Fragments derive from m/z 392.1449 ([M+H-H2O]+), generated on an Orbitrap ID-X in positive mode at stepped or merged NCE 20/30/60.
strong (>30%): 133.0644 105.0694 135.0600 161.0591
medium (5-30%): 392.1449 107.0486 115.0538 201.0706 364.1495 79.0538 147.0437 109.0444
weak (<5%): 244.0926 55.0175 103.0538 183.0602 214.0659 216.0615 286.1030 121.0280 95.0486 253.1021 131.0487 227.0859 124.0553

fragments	364.1495 C23H20F2NO+; 201.0706 C13H10FO+; 161.0591 C10H9O2+; 135.0600 C9H8F+; 133.0644 C9H9O+; 115.0538 C9H7+; 107.0486 C7H7O+; 105.0694 C8H9+
neutral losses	CO (carbon monoxide) to 364.1495
formula	C24H21F2NO3
smiles	O=C1C(CCC(O)c2ccc(F)cc2)C(c2ccc(O)cc2)N1c1ccc(F)cc1
name	1-(4-Fluorophenyl)-3-(3-(4-fluorophenyl)-3-hydroxypropyl)-4-(4-hydroxyphenyl)azetidin-2-one
